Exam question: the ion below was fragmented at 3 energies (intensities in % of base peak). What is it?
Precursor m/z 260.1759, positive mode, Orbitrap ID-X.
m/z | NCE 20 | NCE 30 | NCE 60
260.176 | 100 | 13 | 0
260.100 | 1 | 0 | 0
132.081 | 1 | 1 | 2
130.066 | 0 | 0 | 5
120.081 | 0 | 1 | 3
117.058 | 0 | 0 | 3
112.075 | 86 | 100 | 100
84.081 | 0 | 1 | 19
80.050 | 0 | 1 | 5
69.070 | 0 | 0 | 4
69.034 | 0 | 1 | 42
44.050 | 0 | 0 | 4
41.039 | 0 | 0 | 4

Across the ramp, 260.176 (C15H22N3O+) is the base peak at the low end and 112.075 (C6H10NO+) at the high end.
- What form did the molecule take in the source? [M+H]+
- Which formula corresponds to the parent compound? C15H21N3O
- Annotated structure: O=C1CCCN1CCN1CCCC1c1cccnc1
